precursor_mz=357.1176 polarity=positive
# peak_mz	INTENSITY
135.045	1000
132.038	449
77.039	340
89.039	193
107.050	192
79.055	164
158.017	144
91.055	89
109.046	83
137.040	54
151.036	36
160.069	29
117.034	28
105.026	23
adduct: [M+H]+
candidate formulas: C15H15F3N4O3 (+2.0 ppm), C13H26ClN2O3PS (+3.6 ppm), C9H18ClFN8O4 (-5.7 ppm), C16H22FN2O2PS (-5.7 ppm); 102 CHNOPSFCl formulas within 10 ppm
formula: C15H15F3N4O3
rdbe: 9
smiles: CCn1ncc(NC(=O)NCc2cccc(C(=O)O)c2)c1C(F)(F)F
instrument: Bruker timsTOF Pro 2
collision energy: 60 eV
ccs: 178.3
